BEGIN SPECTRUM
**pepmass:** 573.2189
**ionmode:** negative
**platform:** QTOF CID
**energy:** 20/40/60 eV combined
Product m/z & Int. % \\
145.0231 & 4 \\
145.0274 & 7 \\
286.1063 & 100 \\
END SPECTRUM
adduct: [2M-H]-
formula: C14H16F3NO2
smiles: O=C(O)C1CCCN(Cc2cccc(C(F)(F)F)c2)C1
